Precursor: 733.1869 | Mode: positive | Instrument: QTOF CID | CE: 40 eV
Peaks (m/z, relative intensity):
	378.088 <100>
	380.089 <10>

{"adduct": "[2M+Na]+", "formula": "C18H17N3O3S", "fragments": "378.088 C18H17N3NaO3S+"}
